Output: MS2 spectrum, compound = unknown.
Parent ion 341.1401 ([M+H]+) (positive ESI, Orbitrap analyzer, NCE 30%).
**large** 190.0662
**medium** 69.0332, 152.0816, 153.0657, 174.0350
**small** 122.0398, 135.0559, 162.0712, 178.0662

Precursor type [M+H]+; M(neutral) = 341.1401 - 1.0073 = 340.1328 Da.
Of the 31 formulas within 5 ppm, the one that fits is C18H17FN4O2 (-2.1 ppm, RDBE 12).
So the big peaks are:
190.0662 C11H9FNO+, loss of C7H9N3O
178.0662 C10H9FNO+, loss of C8H9N3O
174.0350 C10H5FNO+, loss of C8H13N3O
152.0816 C7H10N3O+, loss of C11H8FNO
Substructure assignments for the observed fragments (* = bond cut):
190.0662 *CCc1coc(-c2ccc(F)cc2)n1
178.0662 *Cc1coc(-c2ccc(F)cc2)n1
174.0350 *Cc1coc(-c2ccc(F)cc2)n1
152.0816 *NC(=O)c1n[nH]c2c1CCC2
Correct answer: C(CNC(=O)c1n[nH]c2c1CCC2)c1coc(-c2ccc(F)cc2)n1 with formula C18H17FN4O2
